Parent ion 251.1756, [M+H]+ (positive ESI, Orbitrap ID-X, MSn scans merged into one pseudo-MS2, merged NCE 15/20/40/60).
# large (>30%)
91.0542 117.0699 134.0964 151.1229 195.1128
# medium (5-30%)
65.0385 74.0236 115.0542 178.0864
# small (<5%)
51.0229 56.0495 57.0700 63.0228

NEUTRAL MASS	250.1681
PRECURSOR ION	C14H23N2O2+
FRAGMENTS	195.1128 C10H15N2O2+, 151.1229 C9H15N2+, 134.0964 C9H12N+, 117.0699 C9H9+, 91.0542 C7H7+
NEUTRAL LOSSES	C4H8 (butene) to 195.1128; C5H8O2 (a Boc group, as isobutene + CO2) to 151.1229
DIAGNOSTIC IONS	91.0542 = benzyl/tropylium
FORMULA	C14H22N2O2
RDBE	5
GROUPS	primary amine; carbamate; benzene ring
SMILES	CC(C)(C)OC(=O)NCC(N)Cc1ccccc1
